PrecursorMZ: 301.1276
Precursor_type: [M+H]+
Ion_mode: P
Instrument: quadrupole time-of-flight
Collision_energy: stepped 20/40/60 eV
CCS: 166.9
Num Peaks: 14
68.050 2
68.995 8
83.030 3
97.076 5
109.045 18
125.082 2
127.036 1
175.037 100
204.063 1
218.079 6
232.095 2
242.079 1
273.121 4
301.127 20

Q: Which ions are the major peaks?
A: 218.079 C10H11F3NO+; 175.037 C8H6F3O+; 68.995 CF3+
Q: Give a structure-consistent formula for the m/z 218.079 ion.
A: C10H11F3NO+
Q: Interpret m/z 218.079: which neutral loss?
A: C3H5N3
Q: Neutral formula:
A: C13H15F3N4O
Q: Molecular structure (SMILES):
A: CN(Cc1ccc(OC(F)(F)F)cc1)Cc1cn(C)nn1
